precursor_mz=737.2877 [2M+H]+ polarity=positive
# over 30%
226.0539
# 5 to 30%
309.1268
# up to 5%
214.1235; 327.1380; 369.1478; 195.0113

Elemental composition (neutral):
C17H24N2O5S
Structural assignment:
C1CC(OC(C)=O)CCN1C(=O)c1cc(C)c(C)c(S(=O)(=O)NC)c1
Which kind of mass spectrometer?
Bruker timsTOF Pro 2
Which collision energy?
60 eV
CCS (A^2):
266.1
